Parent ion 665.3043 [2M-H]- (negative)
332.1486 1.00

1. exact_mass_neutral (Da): 333.1552
2. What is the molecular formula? C16H22F3NO3
3. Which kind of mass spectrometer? Bruker timsTOF Pro 2
4. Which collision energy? 20 eV
5. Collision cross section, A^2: 246.7
